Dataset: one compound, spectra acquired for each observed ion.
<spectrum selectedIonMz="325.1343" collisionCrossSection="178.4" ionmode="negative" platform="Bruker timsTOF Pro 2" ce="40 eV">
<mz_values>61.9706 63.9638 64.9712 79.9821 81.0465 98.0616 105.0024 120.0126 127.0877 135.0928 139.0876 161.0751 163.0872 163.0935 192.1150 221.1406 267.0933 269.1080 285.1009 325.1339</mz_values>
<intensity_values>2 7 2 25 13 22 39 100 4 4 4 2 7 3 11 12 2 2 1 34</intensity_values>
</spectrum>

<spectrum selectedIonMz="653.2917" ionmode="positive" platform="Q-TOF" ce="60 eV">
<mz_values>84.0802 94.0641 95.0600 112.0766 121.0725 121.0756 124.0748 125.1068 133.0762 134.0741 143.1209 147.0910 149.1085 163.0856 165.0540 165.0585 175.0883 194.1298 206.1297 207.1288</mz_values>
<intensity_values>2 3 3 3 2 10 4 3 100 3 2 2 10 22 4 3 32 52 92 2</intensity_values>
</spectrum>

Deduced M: 326.1416 from 325.1343 as [M-H]-, 326.1422 from 653.2917 as [2M+H]+.
formula	C14H22N4O3S
fragments	from the [2M+H]+ precursor, 206.1297 C11H16N3O+; 194.1298 C10H16N3O+; 175.0883 C10H11N2O+; 163.0856 C9H11N2O+; 133.0762 C8H9N2+
smiles	CN1C(=O)CCC(CNS(=O)(=O)C2CC2)C1c1cnn(C)c1
